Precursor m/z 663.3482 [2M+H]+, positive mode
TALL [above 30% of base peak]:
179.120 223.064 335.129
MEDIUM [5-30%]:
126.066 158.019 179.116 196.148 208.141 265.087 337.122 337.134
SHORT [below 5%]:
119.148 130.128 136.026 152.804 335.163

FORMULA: C18H22FN3O2
PRECURSOR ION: C36H45F2N6O4+
FRAGMENTS: 126.066 C5H8N3O+
SMILES: CCC(CC)n1nc(C(=O)NC2COc3cccc(F)c32)cc1C
NAME: N-(4-fluoro-2,3-dihydro-1-benzofuran-3-yl)-5-methyl-1-(pentan-3-yl)-1H-pyrazole-3-carboxamide
INSTRUMENT: Bruker timsTOF Pro 2
COLLISION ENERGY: 40 eV
CCS: 247.1
